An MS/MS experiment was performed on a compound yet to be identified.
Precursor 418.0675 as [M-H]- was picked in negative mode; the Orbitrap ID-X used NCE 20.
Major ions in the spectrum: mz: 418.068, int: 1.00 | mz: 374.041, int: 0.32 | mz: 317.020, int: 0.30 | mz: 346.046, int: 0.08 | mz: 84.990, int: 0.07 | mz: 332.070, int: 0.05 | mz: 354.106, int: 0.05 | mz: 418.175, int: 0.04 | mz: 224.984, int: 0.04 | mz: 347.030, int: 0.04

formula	C16H16F3N3O5S
smiles	CC(O)CNC(=O)c1ncc(S(=O)(=O)c2ccc(OC(F)(F)F)cc2)cc1N
